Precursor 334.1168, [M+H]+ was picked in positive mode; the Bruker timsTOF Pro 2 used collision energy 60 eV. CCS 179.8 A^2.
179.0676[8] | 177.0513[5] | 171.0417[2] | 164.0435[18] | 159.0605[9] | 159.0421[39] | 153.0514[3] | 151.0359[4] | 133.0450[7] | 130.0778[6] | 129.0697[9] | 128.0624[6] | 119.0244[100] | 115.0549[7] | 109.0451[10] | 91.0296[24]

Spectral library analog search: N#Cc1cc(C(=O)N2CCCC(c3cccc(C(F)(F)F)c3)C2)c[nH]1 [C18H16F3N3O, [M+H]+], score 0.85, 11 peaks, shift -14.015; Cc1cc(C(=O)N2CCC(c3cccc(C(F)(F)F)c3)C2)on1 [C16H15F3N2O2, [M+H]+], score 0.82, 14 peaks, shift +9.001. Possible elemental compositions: C17H14F3N3O (+1.9 ppm), C8H21Cl2N7O3 (+3.7 ppm), C10H11F4N9 (+6.5 ppm), C8H18ClF2N7O3 (-9.8 ppm); 67 CHNOPSFCl formulas within 10 ppm. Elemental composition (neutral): C17H14F3N3O. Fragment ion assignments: 159.0605 C11H8F+, 159.0421 C8H6F3+, 119.0244 C6H3N2O+, 109.0451 C7H6F+, 91.0296 C5H3N2+. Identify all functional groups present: amide, nitrile, benzene ring, pyrrolidine, trifluoromethyl. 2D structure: N#Cc1cc(C(=O)N2CCC(c3cccc(C(F)(F)F)c3)C2)c[nH]1.
